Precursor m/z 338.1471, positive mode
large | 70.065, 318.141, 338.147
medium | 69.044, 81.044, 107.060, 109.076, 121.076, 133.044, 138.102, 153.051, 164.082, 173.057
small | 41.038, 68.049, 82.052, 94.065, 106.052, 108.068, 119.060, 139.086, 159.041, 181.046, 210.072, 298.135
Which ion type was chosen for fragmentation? [M+H]+. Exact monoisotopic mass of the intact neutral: 337.1402. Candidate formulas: C17H18F3N3O (-1.1 ppm), C12H24N3O6P (-1.3 ppm), C14H25ClFN3OS (+2.2 ppm), C14H19N5O5 (+3.6 ppm), C14H28ClN3S2 (-4.4 ppm); 22 CHNOPSFCl formulas within 5 ppm. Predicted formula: C17H18F3N3O. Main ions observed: 318.141 C17H18F2N3O+; 173.057 C9H8F3+; 153.051 C9H7F2+; 133.044 C9H6F+; 121.076 C7H9N2+; 109.076 C6H9N2+; 70.065 C4H8N+; 69.044 C3H5N2+. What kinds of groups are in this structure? amide, benzene ring, imidazole, trifluoromethyl. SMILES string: C(C1CN(C(=O)CCc2ccc(C(F)(F)F)cc2)C1)n1ccnc1. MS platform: Orbitrap ID-X. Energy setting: NCE 20/30/45/60 merged.
